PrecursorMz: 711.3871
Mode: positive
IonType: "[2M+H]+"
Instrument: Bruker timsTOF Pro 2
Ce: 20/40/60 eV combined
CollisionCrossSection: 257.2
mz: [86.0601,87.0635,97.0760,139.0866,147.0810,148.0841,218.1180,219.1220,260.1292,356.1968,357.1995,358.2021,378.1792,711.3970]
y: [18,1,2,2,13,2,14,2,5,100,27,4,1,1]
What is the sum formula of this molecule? C20H25N3O3
Identify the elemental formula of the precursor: C40H51N6O6+
Equivalents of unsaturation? 10
Structure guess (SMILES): COc1ccc2c(c1)C(C(=O)N1CCOCC1c1c(C)n[nH]c1C)CC2
Name: 3-(3,5-dimethyl-1H-pyrazol-4-yl)-4-(6-methoxy-2,3-dihydro-1H-indene-1-carbonyl)morpholine
